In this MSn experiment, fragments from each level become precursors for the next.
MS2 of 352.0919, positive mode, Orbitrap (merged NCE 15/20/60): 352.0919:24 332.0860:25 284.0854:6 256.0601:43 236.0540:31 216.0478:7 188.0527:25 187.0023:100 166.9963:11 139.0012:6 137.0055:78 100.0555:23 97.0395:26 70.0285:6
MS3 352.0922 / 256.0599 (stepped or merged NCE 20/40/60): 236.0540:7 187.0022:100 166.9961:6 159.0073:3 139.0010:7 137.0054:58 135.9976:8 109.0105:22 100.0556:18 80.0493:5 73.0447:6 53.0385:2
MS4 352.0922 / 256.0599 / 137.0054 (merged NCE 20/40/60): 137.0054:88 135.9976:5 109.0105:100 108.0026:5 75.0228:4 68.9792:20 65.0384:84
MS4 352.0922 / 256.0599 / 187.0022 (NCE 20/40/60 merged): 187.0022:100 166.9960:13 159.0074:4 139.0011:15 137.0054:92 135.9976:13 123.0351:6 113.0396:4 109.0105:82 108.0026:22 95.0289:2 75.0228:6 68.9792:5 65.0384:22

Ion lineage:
C16H16F2N3O2S+, minus C4H4N2O gives C12H12F2NOS+, minus C5H7F2N gives C7H5OS+
C16H16F2N3O2S+, minus C4H4N2O gives C12H12F2NOS+, minus C4H7N gives C8H5F2OS+
Adduct: [M+H]+
Formula: C16H15F2N3O2S
Smiles: O=C(c1ccccc1SC(F)F)N1CCC(Oc2ccncn2)C1
